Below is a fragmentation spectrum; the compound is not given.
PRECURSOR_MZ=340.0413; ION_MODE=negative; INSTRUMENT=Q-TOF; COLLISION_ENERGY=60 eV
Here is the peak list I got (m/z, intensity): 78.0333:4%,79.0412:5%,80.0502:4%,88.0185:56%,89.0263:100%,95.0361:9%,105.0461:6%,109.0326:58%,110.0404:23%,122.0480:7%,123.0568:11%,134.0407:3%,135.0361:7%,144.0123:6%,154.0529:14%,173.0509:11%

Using [M-H]-, the arithmetic 340.0413 + 1.0073 gives 341.0486 Da for M.
The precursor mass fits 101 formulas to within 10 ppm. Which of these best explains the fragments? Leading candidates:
C11H6F3N7O3 +0.5 ppm, 100%
C8H11Cl2F2N9 +0.9 ppm, 100%
C9H8F5N7S +1.1 ppm, 100%
C13H12FN3O5S +1.2 ppm, 100%
Fragment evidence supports C13H12FN3O5S and C11H6F3N7O3 equally; accepted formula C13H12FN3O5S at +1.2 ppm with RDBE 9.
Main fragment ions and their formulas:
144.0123 C5H6NO2S-, loss of C8H5FN2O3
123.0568 C6H7N2O-, loss of C7H4FNO4S
110.0404 C6H5FN-, loss of C7H6N2O5S
105.0461 C6H5N2-, loss of C7H6FNO5S
88.0185 C6H2N-, loss of C7H9FN2O5S
80.0502 C5H6N-, loss of C8H5FN2O5S
78.0333 C5H4N-, loss of C8H7FN2O5S
The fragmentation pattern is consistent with c1c(S(=O)(=O)Nc2ccc(C(=O)O)c(F)c2)cn(C)c1C(N)=O, formula C13H12FN3O5S.
